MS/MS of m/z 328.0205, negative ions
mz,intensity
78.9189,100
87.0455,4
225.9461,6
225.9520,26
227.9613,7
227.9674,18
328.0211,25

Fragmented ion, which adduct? [M-H]-. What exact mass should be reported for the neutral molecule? 329.0263. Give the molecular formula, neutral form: C13H16BrNO4. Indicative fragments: 78.9189 = bromide. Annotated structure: COc1cc(Br)ccc1C(=O)NCC(C)(C)C(=O)O. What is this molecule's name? 3-[(4-bromo-2-methoxyphenyl)formamido]-2,2-dimethylpropanoic acid. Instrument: Bruker timsTOF Pro 2. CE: 40 eV. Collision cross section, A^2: 168.8.
